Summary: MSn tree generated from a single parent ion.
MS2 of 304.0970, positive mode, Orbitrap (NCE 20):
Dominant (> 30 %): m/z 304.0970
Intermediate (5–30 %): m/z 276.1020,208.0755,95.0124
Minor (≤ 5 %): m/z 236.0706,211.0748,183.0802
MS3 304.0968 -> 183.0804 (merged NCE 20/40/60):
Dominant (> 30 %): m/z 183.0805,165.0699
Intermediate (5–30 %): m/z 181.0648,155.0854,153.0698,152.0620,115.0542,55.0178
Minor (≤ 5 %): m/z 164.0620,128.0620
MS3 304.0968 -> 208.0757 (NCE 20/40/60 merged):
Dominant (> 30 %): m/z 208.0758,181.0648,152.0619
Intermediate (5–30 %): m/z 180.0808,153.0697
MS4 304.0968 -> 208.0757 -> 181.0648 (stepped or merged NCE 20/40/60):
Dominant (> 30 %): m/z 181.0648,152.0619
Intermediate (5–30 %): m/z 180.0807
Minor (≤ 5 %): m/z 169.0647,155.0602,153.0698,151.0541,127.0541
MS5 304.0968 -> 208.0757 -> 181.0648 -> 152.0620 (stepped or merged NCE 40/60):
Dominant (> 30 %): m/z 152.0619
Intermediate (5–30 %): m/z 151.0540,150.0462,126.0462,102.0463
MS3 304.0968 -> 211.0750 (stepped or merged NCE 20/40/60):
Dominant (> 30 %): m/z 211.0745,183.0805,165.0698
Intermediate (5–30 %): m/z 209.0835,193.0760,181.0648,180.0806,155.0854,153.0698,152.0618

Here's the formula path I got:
C19H14NO3+ -(C5H4O2)-> C14H10NO+ -(CHN)-> C13H9O+ -(CHO)-> C12H8+
- Give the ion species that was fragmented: [M+H]+
- Formula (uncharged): C19H13NO3
- What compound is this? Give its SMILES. O=C(Nc1ccc(-c2cc3ccccc3o2)cc1)c1ccco1
